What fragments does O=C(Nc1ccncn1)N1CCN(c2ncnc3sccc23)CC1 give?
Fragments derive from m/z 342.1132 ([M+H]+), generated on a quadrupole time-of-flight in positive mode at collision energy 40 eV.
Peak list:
    79.030;2.3 "C4H3N2+"
    122.035;32.8 "C5H4N3O+"
    137.017;4.7 "C6H5N2S+"
    151.033;5.0
    152.029;3.1 "C6H6N3S+"
    178.044;44.2 "C8H8N3S+"
    204.059;4.4 "C10H10N3S+"
    221.086;100.0 "C10H13N4S+"
CCS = 183.8
